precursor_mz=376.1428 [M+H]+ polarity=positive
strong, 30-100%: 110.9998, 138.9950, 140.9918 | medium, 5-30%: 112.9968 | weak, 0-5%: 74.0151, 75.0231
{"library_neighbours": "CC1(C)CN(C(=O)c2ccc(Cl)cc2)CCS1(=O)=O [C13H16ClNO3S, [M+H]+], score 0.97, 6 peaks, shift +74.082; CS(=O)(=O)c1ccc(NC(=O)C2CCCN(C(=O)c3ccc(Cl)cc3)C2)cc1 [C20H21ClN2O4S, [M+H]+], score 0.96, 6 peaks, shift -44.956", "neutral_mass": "375.1350", "candidate_formulas": "C12H22ClN9OS (-0.4 ppm), C19H22ClN3O3 (+1.5 ppm), C15H15F2N9O (-3.3 ppm), C15H26ClN5S2 (+9.9 ppm); 99 CHNOPSFCl formulas within 10 ppm", "formula": "C19H22ClN3O3", "precursor_ion": "C19H23ClN3O3+", "fragments": "138.9950 C7H4ClO+; 110.9998 C6H4Cl+; 75.0231 C6H3+", "smiles": "Cc1cc(CN(C)C(=O)C2CCCN(C(=O)c3ccc(Cl)cc3)C2)no1", "instrument": "Bruker timsTOF Pro 2", "collision_energy": "60 eV", "ccs": "185.9"}
